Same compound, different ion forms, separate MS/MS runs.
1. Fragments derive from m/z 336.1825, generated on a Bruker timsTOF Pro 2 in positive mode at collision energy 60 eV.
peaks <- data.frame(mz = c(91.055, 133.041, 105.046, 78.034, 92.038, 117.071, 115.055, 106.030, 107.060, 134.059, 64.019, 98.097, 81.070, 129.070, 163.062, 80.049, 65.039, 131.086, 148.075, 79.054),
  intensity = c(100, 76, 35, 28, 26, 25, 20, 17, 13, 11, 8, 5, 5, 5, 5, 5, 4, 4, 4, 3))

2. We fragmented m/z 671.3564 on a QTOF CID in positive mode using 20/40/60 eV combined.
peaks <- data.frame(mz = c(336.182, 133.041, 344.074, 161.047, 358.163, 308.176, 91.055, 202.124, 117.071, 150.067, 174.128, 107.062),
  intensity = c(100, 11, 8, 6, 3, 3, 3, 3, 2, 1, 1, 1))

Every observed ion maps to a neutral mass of 335.1752 from 336.1825 as [M+H]+; 335.1746 from 671.3564 as [2M+H]+.
Formula	C19H21N5O
Fragments	from the [2M+H]+ precursor, 336.182 C19H22N5O+, 161.047 C7H5N4O+, 91.055 C7H7+
Smiles	Cn1nnc2cc(C(=O)N3CCCC3CCc3ccccc3)cnc21
